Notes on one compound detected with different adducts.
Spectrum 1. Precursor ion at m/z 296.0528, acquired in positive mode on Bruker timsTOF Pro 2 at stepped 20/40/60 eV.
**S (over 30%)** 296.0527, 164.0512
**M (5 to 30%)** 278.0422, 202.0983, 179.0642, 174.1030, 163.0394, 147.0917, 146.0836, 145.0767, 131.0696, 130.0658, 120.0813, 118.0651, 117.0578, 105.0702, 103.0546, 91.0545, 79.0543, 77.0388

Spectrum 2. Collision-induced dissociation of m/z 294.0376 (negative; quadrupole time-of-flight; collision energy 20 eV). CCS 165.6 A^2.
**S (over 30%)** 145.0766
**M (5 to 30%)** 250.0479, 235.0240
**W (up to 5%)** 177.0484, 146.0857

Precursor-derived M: 295.0455 from 296.0528 as [M+H]+, 295.0449 from 294.0376 as [M-H]-.
Question: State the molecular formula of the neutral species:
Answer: C12H13N3O2S2
Question: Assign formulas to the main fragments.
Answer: from the [M-H]- precursor, 250.0479 C11H12N3S2-
Question: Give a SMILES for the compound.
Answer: s1c(Nc2c(C)cccc2C)nnc1SCC(=O)O
